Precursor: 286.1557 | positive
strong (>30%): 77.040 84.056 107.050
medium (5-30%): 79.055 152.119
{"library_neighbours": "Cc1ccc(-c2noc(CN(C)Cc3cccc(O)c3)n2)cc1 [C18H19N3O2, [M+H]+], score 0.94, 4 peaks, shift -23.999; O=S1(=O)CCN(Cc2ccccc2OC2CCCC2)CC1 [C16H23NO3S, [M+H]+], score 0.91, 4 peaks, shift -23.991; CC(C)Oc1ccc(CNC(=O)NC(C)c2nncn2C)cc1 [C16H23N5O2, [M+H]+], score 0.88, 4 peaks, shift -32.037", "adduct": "[M+H]+", "formula": "C16H19N3O2", "fragments": "152.119 C8H14N3+; 107.050 C7H7O+; 84.056 C3H6N3+; 79.055 C6H7+; 77.040 C6H5+", "diagnostic_ions": "77.040 = phenyl", "rdbe": "9", "smiles": "N(C(=O)Cc1cccc(O)c1)c1cc(C2CCCC2)[nH]n1", "instrument": "Bruker timsTOF Pro 2", "collision_energy": "60 eV", "ccs": "175.5"}
